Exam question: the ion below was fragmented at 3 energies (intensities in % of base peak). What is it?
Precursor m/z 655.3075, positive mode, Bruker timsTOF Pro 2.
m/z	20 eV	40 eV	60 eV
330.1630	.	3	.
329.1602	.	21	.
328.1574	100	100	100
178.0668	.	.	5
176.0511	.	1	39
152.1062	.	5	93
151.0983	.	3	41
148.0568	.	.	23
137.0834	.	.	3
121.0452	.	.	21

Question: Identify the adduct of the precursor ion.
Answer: [2M+H]+
Question: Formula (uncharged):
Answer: C17H18FN5O
Question: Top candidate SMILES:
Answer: c1cc(-c2nc(CN3CCn4c(CC)nnc4C3)co2)ccc1F
